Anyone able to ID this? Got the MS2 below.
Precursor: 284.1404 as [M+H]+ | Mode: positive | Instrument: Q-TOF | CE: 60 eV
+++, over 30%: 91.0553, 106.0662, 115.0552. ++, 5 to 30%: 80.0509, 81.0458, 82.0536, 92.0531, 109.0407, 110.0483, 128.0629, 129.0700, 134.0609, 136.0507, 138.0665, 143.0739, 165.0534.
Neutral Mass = 283.1321
Precursor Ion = C16H18N3O2+
Diagnostic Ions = 91.0553 = benzyl/tropylium
Formula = C16H17N3O2
Rdbe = 10
Groups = lactam; urea; benzene ring
Smiles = C=CCN1CC2=C(C1=O)C(c1ccccc1)NC(=O)N2C
